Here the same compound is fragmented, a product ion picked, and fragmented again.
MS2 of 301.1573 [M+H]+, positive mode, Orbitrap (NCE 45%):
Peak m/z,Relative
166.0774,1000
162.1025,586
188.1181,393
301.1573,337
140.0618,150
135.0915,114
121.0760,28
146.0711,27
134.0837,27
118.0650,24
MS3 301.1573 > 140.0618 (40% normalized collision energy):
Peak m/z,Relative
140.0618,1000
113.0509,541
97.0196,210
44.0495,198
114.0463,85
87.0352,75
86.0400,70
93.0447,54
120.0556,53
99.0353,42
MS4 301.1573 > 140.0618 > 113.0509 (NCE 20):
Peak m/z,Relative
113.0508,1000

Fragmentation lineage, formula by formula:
C15H18FN6+ -(C9H11N3)-> C6H7FN3+ -(CHN)-> C5H6FN2+
- What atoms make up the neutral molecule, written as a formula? C15H17FN6
- Proposed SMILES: Fc1cncnc1N1CCN(c2cc(C3CC3)ncn2)CC1
